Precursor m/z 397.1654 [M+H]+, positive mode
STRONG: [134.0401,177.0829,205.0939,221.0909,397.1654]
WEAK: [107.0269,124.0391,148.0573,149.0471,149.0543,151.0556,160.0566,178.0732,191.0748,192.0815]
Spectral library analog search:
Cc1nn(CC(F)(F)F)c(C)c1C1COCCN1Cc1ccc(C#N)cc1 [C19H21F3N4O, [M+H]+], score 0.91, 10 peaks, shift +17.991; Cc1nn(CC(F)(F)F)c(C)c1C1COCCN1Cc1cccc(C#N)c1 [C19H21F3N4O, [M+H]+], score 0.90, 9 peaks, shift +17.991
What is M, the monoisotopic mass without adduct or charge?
396.1573
Elemental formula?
C19H20F4N4O
Which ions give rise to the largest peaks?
221.0909 C9H12F3N2O+, 205.0939 C9H12F3N2+, 134.0401 C8H5FN+
Structure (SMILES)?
Cc1nn(CC(F)(F)F)c(C)c1C1COCCN1Cc1ccc(C#N)cc1F
Proposed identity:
4-({3-[3,5-dimethyl-1-(2,2,2-trifluoroethyl)-1H-pyrazol-4-yl]morpholin-4-yl}methyl)-3-fluorobenzonitrile
MS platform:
Bruker timsTOF Pro 2
Which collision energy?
20/40/60 eV combined
Collision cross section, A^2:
177.8
